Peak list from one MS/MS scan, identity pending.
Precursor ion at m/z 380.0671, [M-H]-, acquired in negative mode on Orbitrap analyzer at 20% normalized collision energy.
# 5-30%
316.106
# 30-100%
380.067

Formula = C17H14F3N3O2S
Smiles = Cc1ccc(-c2cc(C(F)(F)F)nn2-c2ccc(S(N)(=O)=O)cc2)cc1
Name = celecoxib
